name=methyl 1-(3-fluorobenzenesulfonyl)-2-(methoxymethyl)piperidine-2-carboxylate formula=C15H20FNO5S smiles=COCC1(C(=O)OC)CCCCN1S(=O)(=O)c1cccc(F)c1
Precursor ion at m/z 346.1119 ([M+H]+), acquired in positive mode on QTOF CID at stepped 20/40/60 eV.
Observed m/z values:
314.0868:17[C14H17FNO4S+] 286.0912:100[C13H17FNO3S+] 282.0599:15[C13H13FNO3S+] 127.0995:69[C7H13NO+] 126.0916:62[C7H12NO+] 112.0761:46[C6H10NO+] 96.0812:22[C6H10N+] 95.0294:33[C6H4F+]
